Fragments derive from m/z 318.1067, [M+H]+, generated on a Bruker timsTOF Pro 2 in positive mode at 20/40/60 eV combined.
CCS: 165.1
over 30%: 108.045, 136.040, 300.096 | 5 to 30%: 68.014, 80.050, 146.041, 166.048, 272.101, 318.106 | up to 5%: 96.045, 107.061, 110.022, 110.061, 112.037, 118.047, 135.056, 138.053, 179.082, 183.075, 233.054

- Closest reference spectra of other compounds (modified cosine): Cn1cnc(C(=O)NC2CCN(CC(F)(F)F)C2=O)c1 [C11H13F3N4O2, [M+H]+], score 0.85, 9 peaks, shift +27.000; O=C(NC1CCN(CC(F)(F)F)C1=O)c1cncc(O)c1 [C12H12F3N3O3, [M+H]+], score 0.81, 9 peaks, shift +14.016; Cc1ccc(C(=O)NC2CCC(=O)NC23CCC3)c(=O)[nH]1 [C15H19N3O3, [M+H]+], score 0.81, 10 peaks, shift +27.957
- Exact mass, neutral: 317.0987
- Candidate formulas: C9H24N3O3PS2 (-0.8 ppm), C13H14F3N3O3 (+2.2 ppm), C18H17ClFNO (+3.6 ppm); 53 CHNOPSFCl formulas within 10 ppm
- What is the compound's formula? C13H14F3N3O3
- Identify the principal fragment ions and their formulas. 300.096 C13H13F3N3O2+; 272.101 C12H13F3N3O+; 166.048 C6H7F3NO+; 146.041 C6H6F2NO+; 138.053 C5H7F3N+; 108.045 C6H6NO+; 80.050 C5H6N+
- Number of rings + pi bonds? 7
- Elucidated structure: O=C(NC1CCN(CC(F)(F)F)C1=O)c1conc1C1CC1
- Assigned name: 3-cyclopropyl-N-[2-oxo-1-(2,2,2-trifluoroethyl)pyrrolidin-3-yl]-1,2-oxazole-4-carboxamide
